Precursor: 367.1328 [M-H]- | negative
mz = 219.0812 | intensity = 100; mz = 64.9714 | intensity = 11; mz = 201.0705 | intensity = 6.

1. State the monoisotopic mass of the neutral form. 368.1406
2. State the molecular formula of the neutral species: C17H24N2O5S
3. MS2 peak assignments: 219.0812 C8H15N2O3S-; 201.0705 C8H13N2O2S-; 64.9714 HO2S-
4. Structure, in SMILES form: Cc1cc(C(=O)O)cc(S(=O)(=O)NCC2(N3CCOCC3)CC2)c1C
5. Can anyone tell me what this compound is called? 3,4-dimethyl-5-({[1-(morpholin-4-yl)cyclopropyl]methyl}sulfamoyl)benzoic acid
6. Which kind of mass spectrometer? Bruker timsTOF Pro 2
7. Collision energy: 40 eV
8. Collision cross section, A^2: 186.7
